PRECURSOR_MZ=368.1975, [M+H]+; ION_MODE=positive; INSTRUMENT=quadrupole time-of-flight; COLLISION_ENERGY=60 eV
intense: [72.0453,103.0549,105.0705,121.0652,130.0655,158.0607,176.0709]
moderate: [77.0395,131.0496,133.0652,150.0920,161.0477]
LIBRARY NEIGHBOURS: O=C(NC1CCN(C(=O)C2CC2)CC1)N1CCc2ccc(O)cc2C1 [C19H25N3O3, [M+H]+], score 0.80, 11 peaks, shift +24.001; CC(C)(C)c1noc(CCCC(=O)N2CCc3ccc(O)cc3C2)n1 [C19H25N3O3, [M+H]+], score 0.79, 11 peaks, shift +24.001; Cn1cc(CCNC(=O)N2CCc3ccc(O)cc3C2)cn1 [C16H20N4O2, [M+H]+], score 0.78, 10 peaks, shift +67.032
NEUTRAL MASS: 367.1896
FORMULA: C21H25N3O3
PRECURSOR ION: C21H26N3O3+
FRAGMENTS: 158.0607 C10H8NO+; 121.0652 C8H9O+; 72.0453 C3H6NO+
SMILES: C(=O)(CC(NC(=O)N1CCc2ccc(O)cc2C1)c1ccccc1)N(C)C
